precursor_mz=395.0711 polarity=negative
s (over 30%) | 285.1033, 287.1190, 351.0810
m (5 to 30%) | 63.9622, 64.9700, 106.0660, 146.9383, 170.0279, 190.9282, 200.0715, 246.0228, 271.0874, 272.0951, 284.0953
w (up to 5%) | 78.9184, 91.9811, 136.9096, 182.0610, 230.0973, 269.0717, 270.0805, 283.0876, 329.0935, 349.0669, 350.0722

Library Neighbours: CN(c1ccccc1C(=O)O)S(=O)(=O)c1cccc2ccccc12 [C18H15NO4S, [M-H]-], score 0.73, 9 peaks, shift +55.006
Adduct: [M-H]-
Formula: C20H16N2O5S
Precursor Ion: C20H15N2O5S-
Smiles: CN1C(=O)c2cccc3c(S(=O)(=O)N(C)c4ccccc4C(=O)O)ccc1c23
Instrument: Orbitrap ID-X
Collision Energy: NCE 30%
